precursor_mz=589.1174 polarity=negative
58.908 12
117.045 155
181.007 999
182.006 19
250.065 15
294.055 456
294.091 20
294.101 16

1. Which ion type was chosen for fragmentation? [2M-H]-
2. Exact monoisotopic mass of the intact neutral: 295.0627
3. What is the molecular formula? C12H13N3O4S
4. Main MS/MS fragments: 181.007 C7H5N2O2S-; 117.045 C7H5N2-
5. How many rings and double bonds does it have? 8
6. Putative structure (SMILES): Cc1ncc(S(=O)(=O)N2CCCC2C(=O)O)cc1C#N
7. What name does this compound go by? 1-[(5-cyano-6-methylpyridin-3-yl)sulfonyl]pyrrolidine-2-carboxylic acid
8. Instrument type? Bruker timsTOF Pro 2
9. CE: 40 eV
10. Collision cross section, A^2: 217.3
